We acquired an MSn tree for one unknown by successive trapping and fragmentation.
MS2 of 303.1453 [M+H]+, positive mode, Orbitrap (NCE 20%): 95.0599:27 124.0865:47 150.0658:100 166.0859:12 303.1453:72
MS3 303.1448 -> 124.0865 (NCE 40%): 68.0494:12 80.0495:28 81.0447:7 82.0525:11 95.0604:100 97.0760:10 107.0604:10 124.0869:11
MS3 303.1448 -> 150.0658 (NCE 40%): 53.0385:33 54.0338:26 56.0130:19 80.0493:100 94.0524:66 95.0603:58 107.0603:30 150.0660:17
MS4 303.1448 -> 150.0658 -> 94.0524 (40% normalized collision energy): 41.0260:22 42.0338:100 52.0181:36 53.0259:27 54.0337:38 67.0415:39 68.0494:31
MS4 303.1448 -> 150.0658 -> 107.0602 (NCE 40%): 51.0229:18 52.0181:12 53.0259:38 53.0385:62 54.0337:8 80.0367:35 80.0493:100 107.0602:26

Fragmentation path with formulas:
C15H19N4O3+ -(C9H9NO3)-> C6H10N3+
C15H19N4O3+ -(C8H11NO2)-> C7H8N3O+ -(C2H2NO)-> C5H6N2+
C15H19N4O3+ -(C8H11NO2)-> C7H8N3O+ -(CHNO)-> C6H7N2+
What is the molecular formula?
C15H18N4O3
Output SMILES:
COc1ccc(NC(=O)N2CCc3nc[nH]c3C2)cc1OC
Known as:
N-(3,4-DIMETHOXYPHENYL)-1H,4H,5H,6H,7H-IMIDAZO[4,5-C]PYRIDINE-5-CARBOXAMIDE
